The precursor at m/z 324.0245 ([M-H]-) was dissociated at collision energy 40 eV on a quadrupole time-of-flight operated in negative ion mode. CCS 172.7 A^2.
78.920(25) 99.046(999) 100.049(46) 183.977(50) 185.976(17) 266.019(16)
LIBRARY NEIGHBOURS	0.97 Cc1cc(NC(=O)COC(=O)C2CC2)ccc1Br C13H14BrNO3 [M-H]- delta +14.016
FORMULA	C14H16BrNO3
PRECURSOR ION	C14H15BrNO3-
RDBE	7
SMILES	Cc1cc(NC(=O)COC(=O)C2CC2C)ccc1Br
NAME	[(4-bromo-3-methylphenyl)carbamoyl]methyl 2-methylcyclopropane-1-carboxylate
